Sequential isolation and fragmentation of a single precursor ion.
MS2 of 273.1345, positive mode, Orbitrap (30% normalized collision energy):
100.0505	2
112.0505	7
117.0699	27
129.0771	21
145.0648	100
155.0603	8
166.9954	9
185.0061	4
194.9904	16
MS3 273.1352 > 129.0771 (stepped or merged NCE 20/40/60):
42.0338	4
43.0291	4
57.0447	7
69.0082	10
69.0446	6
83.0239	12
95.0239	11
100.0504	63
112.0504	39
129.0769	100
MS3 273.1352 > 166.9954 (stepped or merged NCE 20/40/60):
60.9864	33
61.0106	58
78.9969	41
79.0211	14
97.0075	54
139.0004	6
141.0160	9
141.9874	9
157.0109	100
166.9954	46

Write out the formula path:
C14H17N4O2+ -(C10H8O)-> C4H9N4O+
- Ion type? [M+H]+
- What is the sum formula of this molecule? C14H16N4O2
- Identify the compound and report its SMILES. O=C(NCCc1n[nH]c(=O)[nH]1)C1CC1c1ccccc1
